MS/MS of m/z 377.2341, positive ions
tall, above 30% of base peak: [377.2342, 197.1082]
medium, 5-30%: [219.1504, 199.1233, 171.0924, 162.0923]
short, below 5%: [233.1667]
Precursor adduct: [M+H]+. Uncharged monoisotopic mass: 376.2263. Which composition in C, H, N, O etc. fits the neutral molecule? C23H28N4O. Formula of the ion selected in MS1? C23H29N4O+. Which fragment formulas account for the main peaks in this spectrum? 199.1233 C13H15N2+; 197.1082 C13H13N2+; 171.0924 C11H11N2+. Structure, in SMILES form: N#Cc1ccc(CN2CCC(NC3CCCOC3c3ccncc3)CC2)cc1. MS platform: Bruker timsTOF Pro 2. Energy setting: 20 eV. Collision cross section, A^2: 185.6.
